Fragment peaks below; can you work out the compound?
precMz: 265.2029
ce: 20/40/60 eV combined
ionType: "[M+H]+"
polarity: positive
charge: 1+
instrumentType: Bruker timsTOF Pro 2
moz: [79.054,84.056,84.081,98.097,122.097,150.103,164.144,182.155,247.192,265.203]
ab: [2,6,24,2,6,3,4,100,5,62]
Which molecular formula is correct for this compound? C14H24N4O. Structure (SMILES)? C=CCCC(O)CN1CCCCC1c1n[nH]c(C)n1.
